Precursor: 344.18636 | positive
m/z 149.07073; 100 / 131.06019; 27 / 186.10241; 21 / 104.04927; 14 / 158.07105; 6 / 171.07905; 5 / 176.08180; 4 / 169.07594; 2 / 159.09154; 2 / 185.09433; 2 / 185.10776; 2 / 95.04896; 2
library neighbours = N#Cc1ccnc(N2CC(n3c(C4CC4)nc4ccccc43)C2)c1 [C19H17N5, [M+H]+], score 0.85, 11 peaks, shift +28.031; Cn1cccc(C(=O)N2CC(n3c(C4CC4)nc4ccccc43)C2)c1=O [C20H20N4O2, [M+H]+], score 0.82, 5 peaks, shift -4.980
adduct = [M+H]+
neutral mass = 343.1797
candidate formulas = C13H25N7O2S (+0.1 ppm), C21H21N5 (-1.8 ppm), C11H27FN5O4P (+1.8 ppm), C20H25NO4 (+2.1 ppm), C15H26ClN5O2 (+4.6 ppm); 18 CHNOPSFCl formulas within 5 ppm
formula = C21H21N5
precursor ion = C21H22N5+
fragments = 186.10241 C11H12N3+; 131.06019 C8H7N2+; 104.04927 C7H6N+
smiles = Cc1cc(C)c(C#N)c(N2CC(n3c(C4CC4)nc4ccccc43)C2)n1
instrument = Orbitrap ID-X
collision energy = NCE 60
